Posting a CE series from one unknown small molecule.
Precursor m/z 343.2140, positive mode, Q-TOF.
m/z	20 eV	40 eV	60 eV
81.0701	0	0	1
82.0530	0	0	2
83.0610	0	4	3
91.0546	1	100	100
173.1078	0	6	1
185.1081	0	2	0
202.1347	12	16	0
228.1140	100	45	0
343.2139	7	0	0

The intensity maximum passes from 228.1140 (C13H14N3O+) at low energy to 91.0546 (C7H7+) at high energy.
1. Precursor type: [M+H]+
2. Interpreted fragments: 228.1140 C13H14N3O+, 202.1347 C12H16N3+, 91.0546 C7H7+
3. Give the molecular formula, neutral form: C19H26N4O2
4. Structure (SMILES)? O=C(NCCc1nccn1Cc1ccccc1)NC1(CO)CCCC1
